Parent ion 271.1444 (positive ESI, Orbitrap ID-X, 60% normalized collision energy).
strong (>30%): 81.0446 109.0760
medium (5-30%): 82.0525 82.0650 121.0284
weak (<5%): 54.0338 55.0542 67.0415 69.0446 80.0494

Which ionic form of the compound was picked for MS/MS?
[M+H]+
Mass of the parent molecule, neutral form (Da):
270.1368
Precursor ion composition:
C16H19N2O2+
Main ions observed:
121.0284 C7H5O2+; 109.0760 C6H9N2+; 81.0446 C4H5N2+
Calculated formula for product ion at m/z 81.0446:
C4H5N2+
Anyone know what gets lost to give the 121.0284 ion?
C9H14N2
Give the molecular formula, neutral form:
C16H18N2O2
Count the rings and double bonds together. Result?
9
Compound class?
Organic oxygen compounds > Organooxygen compounds > Carbonyl compounds
Functional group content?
ketone, benzene ring, imidazole
SMILES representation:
O=C(c1ccc(OCCCc2cnc[nH]2)cc1)C1CC1
Any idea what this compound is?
ciproxifan
